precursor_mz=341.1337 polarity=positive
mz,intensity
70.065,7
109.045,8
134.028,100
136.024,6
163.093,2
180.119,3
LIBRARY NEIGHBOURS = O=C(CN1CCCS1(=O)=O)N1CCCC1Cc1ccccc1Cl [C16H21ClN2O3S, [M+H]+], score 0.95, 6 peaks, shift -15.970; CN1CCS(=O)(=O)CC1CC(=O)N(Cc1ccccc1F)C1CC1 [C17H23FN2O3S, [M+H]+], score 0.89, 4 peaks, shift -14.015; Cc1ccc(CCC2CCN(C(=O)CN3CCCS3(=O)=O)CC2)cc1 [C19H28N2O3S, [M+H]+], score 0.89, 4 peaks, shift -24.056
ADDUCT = [M+H]+
NEUTRAL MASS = 340.1257
CANDIDATE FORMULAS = C16H19ClF2N4 (-0.6 ppm), C16H21FN2O3S (+2.2 ppm), C11H24N4O4S2 (+7.4 ppm), C9H22ClN8O2P (-8.1 ppm); 70 CHNOPSFCl formulas within 10 ppm
FORMULA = C16H21FN2O3S
FRAGMENTS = 134.028 C4H8NO2S+; 109.045 C7H6F+; 70.065 C4H8N+
SMILES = C1CCC(Cc2cccc(F)c2)N1C(=O)CN1CCCS1(=O)=O
INSTRUMENT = Bruker timsTOF Pro 2
COLLISION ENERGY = 40 eV
CCS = 172.0
